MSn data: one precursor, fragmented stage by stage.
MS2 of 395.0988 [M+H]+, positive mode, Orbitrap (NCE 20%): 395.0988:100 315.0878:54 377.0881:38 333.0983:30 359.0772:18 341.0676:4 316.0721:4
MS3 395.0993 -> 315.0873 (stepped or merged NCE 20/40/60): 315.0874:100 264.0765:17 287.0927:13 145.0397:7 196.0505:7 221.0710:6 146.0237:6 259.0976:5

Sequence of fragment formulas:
C19H15N4O6+ -(CH4O4)-> C18H11N4O2+
{"formula": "C19H14N4O6", "smiles": "O=C(O)c1cc(Nc2ccccc2C(=O)O)nc(Nc2ccccc2C(=O)O)n1"}
